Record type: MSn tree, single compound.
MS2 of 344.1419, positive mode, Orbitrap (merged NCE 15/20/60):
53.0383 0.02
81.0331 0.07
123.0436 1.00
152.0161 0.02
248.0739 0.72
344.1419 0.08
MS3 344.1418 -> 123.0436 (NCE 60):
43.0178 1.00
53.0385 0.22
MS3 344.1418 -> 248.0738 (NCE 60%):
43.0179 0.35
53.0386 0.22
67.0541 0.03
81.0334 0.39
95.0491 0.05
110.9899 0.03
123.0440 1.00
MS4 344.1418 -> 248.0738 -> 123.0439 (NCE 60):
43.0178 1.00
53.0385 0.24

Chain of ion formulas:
C18H22N3O2S+ -(C11H15N3S)-> C7H7O2+
C18H22N3O2S+ -(C5H8N2)-> C13H14NO2S+ -(C6H7NS)-> C7H7O2+
{"adduct": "[M+H]+", "formula": "C18H21N3O2S", "smiles": "Cc1cc(C)n(C(CNC(=O)c2cc(C)oc2C)c2cccs2)n1"}
